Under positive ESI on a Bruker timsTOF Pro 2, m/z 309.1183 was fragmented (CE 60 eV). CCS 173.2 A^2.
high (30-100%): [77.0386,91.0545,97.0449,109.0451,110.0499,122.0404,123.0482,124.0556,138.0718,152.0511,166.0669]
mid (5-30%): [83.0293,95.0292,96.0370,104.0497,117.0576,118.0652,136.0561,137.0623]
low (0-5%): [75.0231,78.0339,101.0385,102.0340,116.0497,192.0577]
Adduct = [M+H]+
Formula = C14H17FN4OS
Precursor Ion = C14H18FN4OS+
Fragments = 152.0511 C8H7FNO+; 124.0556 C7H7FN+; 123.0482 C7H6FN+
Smiles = c1c(C(=O)Nc2nnc(C(C)C)s2)ccc(N(C)C)c1F
